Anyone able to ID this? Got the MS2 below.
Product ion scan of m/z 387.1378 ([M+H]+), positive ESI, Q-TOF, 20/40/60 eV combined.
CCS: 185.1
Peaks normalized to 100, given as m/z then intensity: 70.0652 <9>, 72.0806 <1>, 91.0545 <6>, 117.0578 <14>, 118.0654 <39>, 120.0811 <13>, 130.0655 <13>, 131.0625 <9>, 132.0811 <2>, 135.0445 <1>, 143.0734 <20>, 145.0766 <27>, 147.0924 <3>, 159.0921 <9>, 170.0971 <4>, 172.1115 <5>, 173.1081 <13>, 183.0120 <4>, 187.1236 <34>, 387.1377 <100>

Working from [M+H]+: M = 387.1378 - 1.0073 = 386.1305 Da.
Accurate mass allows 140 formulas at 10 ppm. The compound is C20H22N2O4S (+1.3 ppm, 11 rings plus double bonds).
Key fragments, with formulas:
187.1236 C12H15N2+, loss of C8H8O4S
145.0766 C9H9N2+, loss of C11H14O4S
143.0734 C10H9N+, loss of C10H14NO4S
118.0654 C8H8N+, loss of C12H15NO4S
117.0578 C8H7N+, loss of C12H16NO4S
Suggested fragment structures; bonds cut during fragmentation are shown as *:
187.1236 *N1CC2CCCN2Cc2ccccc21
Record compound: 9-(2,3-dihydro-1,4-benzodioxine-6-sulfonyl)-3,9-diazatricyclo[8.4.0.0,3,7]tetradeca-1(14),10,12-triene [C20H22N2O4S] O=S(=O)(c1ccc2c(c1)OCCO2)N1CC2CCCN2Cc2ccccc21
